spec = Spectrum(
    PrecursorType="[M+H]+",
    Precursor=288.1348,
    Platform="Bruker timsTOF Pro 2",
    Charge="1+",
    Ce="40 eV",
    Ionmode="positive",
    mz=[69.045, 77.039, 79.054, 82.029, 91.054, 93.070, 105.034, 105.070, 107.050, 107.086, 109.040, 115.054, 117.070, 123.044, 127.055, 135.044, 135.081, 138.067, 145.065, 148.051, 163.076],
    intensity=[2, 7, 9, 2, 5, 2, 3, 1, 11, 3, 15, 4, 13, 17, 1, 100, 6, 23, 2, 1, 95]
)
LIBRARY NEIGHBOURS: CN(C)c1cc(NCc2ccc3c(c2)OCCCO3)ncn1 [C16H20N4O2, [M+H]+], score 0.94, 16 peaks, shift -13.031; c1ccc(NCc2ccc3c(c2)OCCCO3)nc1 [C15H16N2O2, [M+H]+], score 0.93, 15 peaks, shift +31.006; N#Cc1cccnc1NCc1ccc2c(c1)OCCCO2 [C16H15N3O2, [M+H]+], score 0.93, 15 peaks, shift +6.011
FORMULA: C15H17N3O3
FRAGMENTS: 163.076 C10H11O2+, 138.067 C6H8N3O+, 135.044 C8H7O2+, 123.044 C7H7O2+, 109.040 C5H5N2O+
SMILES: COc1ccnc(NCc2ccc3c(c2)OCCCO3)n1
NAME: N-[(3,4-dihydro-2H-1,5-benzodioxepin-7-yl)methyl]-4-methoxypyrimidin-2-amine
